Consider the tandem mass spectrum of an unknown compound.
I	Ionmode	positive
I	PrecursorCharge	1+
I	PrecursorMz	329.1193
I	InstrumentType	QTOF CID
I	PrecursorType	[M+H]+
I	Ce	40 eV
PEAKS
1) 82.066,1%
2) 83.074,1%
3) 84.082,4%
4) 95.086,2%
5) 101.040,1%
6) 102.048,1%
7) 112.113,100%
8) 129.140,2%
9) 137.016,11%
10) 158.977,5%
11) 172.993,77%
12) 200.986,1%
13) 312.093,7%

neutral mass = 328.1109
precursor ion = C16H23Cl2N2O+
fragments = 312.093 C16H20Cl2NO+; 172.993 C8H7Cl2+; 158.977 C7H5Cl2+; 137.016 C8H6Cl+; 112.113 C7H14N+; 84.082 C5H10N+
neutral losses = H3N (ammonia) to 312.093
diagnostic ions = 84.082 = tetrahydropyridinium (piperidine type)
formula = C16H22Cl2N2O
rdbe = 6
groups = amide; primary amine; benzene ring; piperidine; aryl chloride
smiles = CC(N)C1CCCN(C(=O)CCc2cccc(Cl)c2Cl)C1
